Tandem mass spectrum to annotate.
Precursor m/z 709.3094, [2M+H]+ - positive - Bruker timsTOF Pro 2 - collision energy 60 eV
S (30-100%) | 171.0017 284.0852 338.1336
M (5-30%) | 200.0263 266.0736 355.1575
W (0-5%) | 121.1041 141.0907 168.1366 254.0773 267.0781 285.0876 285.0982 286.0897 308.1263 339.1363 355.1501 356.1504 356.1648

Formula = C18H24ClFN2O2
Rdbe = 7
Groups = amide, primary amine, benzene ring, piperidine, aryl fluoride, aryl chloride
Smiles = Cc1ccc(C(=O)N2CCC(C3CC(N)CCO3)CC2)c(F)c1Cl
